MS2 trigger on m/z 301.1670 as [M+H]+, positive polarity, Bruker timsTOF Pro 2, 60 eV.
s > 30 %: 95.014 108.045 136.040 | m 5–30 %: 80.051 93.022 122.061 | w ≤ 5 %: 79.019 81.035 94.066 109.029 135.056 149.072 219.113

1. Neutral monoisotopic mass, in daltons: 300.1586
2. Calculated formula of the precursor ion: C16H21N4O2+
3. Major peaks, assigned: 219.113 C12H15N2O2+, 136.040 C7H6NO2+, 108.045 C6H6NO+, 80.051 C5H6N+, 79.019 C5H3O+
4. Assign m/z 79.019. C5H3O+
5. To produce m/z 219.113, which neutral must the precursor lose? C4H6N2
6. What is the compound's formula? C16H20N4O2
7. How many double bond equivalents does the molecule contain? 9
8. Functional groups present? amide; methoxy; pyridine; pyrrolidine; imidazole
9. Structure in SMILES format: COc1ccc(C(=O)N2CCCC2Cn2ccnc2C)cn1
